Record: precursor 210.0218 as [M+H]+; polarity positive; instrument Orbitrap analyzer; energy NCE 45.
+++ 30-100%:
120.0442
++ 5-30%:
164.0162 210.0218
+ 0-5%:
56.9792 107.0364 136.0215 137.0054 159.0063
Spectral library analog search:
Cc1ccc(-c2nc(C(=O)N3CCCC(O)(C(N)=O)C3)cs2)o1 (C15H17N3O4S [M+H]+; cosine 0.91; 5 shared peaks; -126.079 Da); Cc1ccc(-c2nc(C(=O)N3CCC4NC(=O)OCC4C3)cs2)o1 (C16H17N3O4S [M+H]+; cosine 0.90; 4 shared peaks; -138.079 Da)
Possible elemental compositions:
C7H9F2NS2 (+0.4 ppm), C9H7NO3S (-0.7 ppm), C7HF2N5O (-1.9 ppm), C6H5F2NO5 (+4.5 ppm)
What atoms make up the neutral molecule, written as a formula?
C9H7NO3S
Which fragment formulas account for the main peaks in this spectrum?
164.0162 C8H6NOS+
Unsaturation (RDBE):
7
Substructures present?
carboxylic acid; furan; thiazole
Deduced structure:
Cc1ccc(-c2nc(C(=O)O)cs2)o1
